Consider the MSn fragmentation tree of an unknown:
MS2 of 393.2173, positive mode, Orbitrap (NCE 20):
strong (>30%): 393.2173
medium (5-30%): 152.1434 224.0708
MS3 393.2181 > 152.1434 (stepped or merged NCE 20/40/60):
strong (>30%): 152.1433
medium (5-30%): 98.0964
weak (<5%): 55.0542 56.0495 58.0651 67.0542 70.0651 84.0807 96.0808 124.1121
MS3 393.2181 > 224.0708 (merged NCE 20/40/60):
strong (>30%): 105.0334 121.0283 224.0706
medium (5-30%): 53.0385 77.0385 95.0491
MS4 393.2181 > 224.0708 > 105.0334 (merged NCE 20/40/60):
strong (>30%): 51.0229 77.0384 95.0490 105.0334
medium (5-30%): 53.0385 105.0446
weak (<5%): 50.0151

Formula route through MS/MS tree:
C24H29N2O3+ -(C14H11NO3)-> C10H18N+
C24H29N2O3+ -(C10H19NO)-> C14H10NO2+ -(C7H5NO)-> C7H5O+
Identify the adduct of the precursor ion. [M+H]+
Give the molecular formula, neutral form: C24H28N2O3
Putative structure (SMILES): N12CCCCC1C(COC(=O)c1ccc(NC(=O)c3ccccc3)cc1)CCC2
